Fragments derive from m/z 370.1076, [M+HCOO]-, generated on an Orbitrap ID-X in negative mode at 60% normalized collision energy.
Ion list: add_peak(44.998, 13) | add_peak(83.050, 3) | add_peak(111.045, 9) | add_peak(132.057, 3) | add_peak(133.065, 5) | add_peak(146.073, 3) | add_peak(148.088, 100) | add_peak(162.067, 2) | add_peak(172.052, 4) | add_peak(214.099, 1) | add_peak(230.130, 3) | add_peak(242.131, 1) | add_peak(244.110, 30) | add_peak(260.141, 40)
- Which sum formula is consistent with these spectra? C14H19N3O4S
- Structure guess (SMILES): CN1c2ccc(NC(=O)C3CCOCC3)cc2N(C)S1(=O)=O
